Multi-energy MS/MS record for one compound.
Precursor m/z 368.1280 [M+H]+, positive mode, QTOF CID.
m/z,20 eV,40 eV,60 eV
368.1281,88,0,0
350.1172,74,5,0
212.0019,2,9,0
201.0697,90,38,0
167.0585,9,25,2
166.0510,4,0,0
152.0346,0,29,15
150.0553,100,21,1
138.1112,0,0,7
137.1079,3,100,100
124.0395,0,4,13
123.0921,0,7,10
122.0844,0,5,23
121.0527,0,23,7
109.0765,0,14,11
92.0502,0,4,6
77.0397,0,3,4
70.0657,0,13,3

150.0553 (C8H8NO2+) dominates at low energy and 137.1079 (C8H13N2+) at high energy.
FRAGMENTS	350.1172 C16H20N3O4S+, 152.0346 C7H6NO3+, 150.0553 C8H8NO2+, 137.1079 C8H13N2+, 124.0395 C6H6NO2+, 122.0844 C7H10N2+, 121.0527 C7H7NO+, 109.0765 C6H9N2+
FORMULA	C16H21N3O5S
SMILES	CCc1nn(C)c(CC)c1S(=O)(=O)Nc1cc(C(=O)O)ccc1OC
